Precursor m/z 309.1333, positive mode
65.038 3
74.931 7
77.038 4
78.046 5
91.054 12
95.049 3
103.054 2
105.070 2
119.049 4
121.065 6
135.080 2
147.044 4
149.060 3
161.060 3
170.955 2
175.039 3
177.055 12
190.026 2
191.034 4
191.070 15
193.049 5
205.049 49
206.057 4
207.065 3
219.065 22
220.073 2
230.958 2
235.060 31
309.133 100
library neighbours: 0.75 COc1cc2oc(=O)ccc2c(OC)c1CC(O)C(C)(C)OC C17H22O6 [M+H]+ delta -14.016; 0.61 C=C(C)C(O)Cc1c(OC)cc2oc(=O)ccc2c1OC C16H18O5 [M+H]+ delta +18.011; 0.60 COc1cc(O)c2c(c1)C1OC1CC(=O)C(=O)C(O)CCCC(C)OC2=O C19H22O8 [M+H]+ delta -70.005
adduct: [M+H]+
formula: C16H20O6
fragments: 235.060 C12H11O5+; 219.065 C12H11O4+; 205.049 C11H9O4+
rdbe: 7
np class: Shikimates and Phenylpropanoids; Coumarins
name: Ent-toddalolactone
smiles: COc1cc2oc(=O)ccc2c(OC)c1CC(O)C(C)(C)O
main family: Rutaceae
instrument: Orbitrap ID-X, MSn scans merged into one pseudo-MS2
collision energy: stepped or merged NCE 20/40/60
